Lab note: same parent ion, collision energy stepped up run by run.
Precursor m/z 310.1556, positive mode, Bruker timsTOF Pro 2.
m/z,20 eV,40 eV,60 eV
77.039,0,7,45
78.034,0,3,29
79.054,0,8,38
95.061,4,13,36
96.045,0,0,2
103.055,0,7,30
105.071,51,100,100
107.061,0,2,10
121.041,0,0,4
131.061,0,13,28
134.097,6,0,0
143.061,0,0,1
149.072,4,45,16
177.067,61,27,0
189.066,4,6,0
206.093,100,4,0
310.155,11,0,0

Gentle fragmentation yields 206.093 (C10H12N3O2+) as the main ion, while stronger fragmentation makes 105.071 (C8H9+) the main ion.
adduct	[M+H]+
fragments	206.093 C10H12N3O2+, 177.067 C9H9N2O2+, 149.072 C8H9N2O+, 131.061 C8H7N2+, 107.061 C6H7N2+, 105.071 C8H9+, 103.055 C8H7+, 95.061 C5H7N2+
formula	C18H19N3O2
smiles	CC(c1ccccc1)N1CC(C(=O)Nc2ccccn2)CC1=O
